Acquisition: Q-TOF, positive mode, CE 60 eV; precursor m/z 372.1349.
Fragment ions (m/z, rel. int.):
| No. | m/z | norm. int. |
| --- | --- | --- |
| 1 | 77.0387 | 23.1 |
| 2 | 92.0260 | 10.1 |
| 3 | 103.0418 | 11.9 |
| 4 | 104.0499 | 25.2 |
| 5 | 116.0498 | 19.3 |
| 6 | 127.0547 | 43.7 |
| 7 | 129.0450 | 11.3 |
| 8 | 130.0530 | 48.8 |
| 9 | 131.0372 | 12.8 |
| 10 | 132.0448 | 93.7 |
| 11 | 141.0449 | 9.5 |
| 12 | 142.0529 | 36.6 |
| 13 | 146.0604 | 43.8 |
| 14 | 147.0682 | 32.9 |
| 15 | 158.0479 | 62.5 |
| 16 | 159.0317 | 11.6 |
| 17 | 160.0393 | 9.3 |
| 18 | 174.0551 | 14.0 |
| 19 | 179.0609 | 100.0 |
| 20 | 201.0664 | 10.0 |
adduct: [M+H]+
neutral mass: 371.1270
precursor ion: C22H18N3O3+
fragments: 158.0479 C9H6N2O+, 142.0529 C9H6N2+, 127.0547 C10H7+
diagnostic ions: 77.0387 = phenyl
formula: C22H17N3O3
rdbe: 16
groups: amide; methoxy; benzene ring
smiles: COc1ccc(-n2ccc(=O)c(C(=O)Nc3cccc4ccccc34)n2)cc1
